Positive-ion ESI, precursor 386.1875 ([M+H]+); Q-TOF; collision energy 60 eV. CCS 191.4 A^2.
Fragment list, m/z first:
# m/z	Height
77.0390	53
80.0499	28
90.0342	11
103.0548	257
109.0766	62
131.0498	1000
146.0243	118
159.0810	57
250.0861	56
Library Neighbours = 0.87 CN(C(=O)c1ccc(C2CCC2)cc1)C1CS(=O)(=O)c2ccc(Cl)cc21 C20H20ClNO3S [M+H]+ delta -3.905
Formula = C24H23N3O2
Diagnostic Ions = 77.0390 = phenyl
Smiles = O=C(Nc1ccccc1C(=O)NCc1cccnc1)c1ccc(C2CCC2)cc1
